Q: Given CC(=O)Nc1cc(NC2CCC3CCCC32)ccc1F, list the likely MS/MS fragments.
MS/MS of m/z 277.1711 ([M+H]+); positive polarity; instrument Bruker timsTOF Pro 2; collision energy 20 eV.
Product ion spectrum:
strong (>30%): 169.0780 [C8H10FN2O+]
medium (5-30%): 109.1014 [C8H13+] 127.0671 [C6H8FN2+] 277.1716 [C16H22FN2O+]
weak (<5%): 67.0541 [C5H7+]
Ion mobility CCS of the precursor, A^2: 167.9
